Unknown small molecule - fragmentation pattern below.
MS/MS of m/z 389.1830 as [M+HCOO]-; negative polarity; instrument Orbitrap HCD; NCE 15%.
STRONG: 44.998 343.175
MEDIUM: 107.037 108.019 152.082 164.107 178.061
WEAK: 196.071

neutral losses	CH2O2 (formic acid from the adduct) to 343.175
formula	C18H24N4O3
smiles	CCCCOc1ccc(NC(=O)Nc2cnn(C3CCOC3)c2)cc1
